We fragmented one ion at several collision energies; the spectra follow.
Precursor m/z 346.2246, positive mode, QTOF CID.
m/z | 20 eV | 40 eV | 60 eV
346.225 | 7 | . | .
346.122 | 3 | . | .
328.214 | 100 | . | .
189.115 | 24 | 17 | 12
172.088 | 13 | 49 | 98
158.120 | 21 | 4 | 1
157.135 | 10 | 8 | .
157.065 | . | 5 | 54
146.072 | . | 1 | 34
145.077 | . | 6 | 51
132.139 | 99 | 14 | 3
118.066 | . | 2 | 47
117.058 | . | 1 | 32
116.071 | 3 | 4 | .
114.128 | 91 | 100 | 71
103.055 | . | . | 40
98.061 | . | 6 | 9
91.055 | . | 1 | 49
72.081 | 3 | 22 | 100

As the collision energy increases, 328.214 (C18H26N5O+) gives way to 72.081 (C4H10N+) as the dominant ion.
In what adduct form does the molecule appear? [M+H]+
Base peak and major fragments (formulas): 328.214 C18H26N5O+, 189.115 C10H13N4+, 172.088 C10H10N3+, 158.120 C8H16NO2+, 157.135 C8H17N2O+, 146.072 C8H8N3+, 132.139 C7H18NO+, 118.066 C8H8N+
Provide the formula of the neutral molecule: C18H27N5O2
Enter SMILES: CC(NC(=O)N(CC(C)(C)O)C(C)C)c1cccc(-n2cncn2)c1
